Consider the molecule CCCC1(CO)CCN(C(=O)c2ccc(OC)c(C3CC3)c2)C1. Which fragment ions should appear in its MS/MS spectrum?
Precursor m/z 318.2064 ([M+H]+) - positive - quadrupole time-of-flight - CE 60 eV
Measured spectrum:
strong (>30%): 115.0548 [C9H7+] 91.0548 [C7H7+] 104.0626 [C8H8+] 132.0577 [C9H8O+] 175.0759 [C11H11O2+] 131.0496 [C9H7O+] 103.0548 [C8H7+]
medium (5-30%): 77.0386 [C6H5+] 117.0703 [C9H9+] 78.0467 [C6H6+] 147.0811 [C10H11O+] 79.0543 [C6H7+] 128.0612 [C10H8+] 89.0385 [C7H5+] 173.0605 [C11H9O2+] 107.0493 [C7H7O+] 145.0653 [C10H9O+]
weak (<5%): 117.0338 [C8H5O+] 146.0716 [C10H10O+] 65.0386 [C5H5+]
CCS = 183.1
